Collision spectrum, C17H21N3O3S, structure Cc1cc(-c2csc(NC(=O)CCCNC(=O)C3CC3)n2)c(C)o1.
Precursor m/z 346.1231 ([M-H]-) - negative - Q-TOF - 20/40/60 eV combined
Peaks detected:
**S above 30% of base peak** 193.0444 [C9H9N2OS-] 346.1243 [C17H20N3O3S-]
**M 5-30%** 151.0336 [C7H7N2S-] 152.0718 [C8H10NO2-] 159.0569
**W below 5%** 124.0770 [C7H10NO-]
Collision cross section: 187.1
